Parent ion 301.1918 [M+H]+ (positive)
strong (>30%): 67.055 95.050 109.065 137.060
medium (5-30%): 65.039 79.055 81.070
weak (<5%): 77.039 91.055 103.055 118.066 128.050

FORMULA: C18H24N2O2
DIAGNOSTIC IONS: 91.055 = benzyl/tropylium; 77.039 = phenyl
RDBE: 8
GROUPS: amide; tertiary amine; benzene ring; furan
SMILES: Cc1oc(C)c(C(=O)NCC(c2ccccc2)N(C)C)c1C
INSTRUMENT: Bruker timsTOF Pro 2
COLLISION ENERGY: 60 eV
CCS: 176.1
